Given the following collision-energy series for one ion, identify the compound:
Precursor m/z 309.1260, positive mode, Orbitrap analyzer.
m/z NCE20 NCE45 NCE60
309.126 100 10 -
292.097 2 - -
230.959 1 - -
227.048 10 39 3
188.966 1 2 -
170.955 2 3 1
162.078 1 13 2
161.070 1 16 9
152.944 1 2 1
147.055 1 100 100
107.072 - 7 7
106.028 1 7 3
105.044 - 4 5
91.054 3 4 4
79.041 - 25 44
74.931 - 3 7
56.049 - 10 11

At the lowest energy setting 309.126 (C15H21N2O3S+) is the base peak; at the highest, 147.055 (C8H7N2O+) is.
adduct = [M+H]+
fragments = 227.048 C9H11N2O3S+; 162.078 C9H10N2O+; 161.070 C9H9N2O+; 147.055 C8H7N2O+; 79.041 C5H5N+; 56.049 C3H6N+
formula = C15H20N2O3S
smiles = O=C(c1cccnc1)N1CC(S(=O)(=O)C2CCCCC2)C1
